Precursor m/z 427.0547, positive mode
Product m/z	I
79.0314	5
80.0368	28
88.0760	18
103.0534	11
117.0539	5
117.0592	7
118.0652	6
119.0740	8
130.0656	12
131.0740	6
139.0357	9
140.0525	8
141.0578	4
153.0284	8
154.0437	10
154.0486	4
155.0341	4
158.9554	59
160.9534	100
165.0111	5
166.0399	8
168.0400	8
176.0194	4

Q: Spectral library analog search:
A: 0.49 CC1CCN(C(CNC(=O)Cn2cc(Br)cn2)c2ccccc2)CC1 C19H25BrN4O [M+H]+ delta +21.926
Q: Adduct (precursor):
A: [M+H]+
Q: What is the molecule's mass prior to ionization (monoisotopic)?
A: 426.0458
Q: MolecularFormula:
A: C17H20BrClN4O2
Q: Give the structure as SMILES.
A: O=C(Cn1cc(Br)cn1)NCC(c1ccc(Cl)cc1)N1CCOCC1
Q: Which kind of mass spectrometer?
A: Bruker timsTOF Pro 2
Q: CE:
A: 60 eV
Q: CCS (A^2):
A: 193.3
